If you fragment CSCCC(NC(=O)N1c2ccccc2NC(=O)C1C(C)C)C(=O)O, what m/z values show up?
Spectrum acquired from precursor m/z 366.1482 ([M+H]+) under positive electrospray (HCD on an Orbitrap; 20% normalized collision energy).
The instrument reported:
m/z | height
56.0494 | 2
104.0527 | 8
147.0553 | 8
163.1229 | 31
189.1023 | 18
191.1178 | 100
217.0972 | 18
272.1392 | 32
318.1449 | 14
320.1428 | 17
338.1533 | 5
